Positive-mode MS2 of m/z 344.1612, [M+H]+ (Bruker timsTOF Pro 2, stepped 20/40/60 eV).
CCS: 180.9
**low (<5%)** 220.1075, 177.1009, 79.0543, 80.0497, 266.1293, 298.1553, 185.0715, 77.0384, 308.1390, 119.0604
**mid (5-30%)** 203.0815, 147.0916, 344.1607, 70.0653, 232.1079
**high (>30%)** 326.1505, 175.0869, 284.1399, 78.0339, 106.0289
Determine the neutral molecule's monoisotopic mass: 343.1532. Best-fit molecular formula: C18H21N3O4. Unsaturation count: 10. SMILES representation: O=C(O)C1C2CCN(C(=O)c3cccc(C(=O)N4CCCC4)n3)CC21.
